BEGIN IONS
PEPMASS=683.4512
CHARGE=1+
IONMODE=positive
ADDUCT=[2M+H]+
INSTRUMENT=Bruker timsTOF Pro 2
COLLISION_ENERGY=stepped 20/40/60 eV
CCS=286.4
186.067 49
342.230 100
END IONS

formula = C19H27N5O
smiles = CC(C)CCN1CCN(C(=O)c2ccc(-c3ncn(C)n3)cc2)CC1
